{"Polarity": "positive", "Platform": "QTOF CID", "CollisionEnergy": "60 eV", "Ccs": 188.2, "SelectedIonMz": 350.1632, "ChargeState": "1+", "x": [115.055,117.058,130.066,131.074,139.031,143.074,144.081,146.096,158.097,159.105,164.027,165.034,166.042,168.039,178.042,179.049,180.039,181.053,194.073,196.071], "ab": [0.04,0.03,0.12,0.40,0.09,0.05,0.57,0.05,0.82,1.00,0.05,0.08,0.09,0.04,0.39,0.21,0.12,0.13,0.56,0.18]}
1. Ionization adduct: [M+H]+
2. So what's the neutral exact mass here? 349.1557
3. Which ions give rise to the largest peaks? 194.073 C11H13ClN+; 159.105 C11H13N+; 158.097 C11H12N+; 144.081 C10H10N+; 131.074 C9H9N+
4. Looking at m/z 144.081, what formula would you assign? C10H10N+
5. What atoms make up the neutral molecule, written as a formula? C18H24ClN3O2
6. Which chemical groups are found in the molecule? amide; aniline nitrogen; benzene ring; pyrrolidine; aryl chloride
7. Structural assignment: Cc1c(Cl)ccc2c1N(CC(=O)NCC(=O)N1CCCC1)CCC2
8. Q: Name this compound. 2-(7-chloro-8-methyl-1,2,3,4-tetrahydroquinolin-1-yl)-N-[2-oxo-2-(pyrrolidin-1-yl)ethyl]acetamide
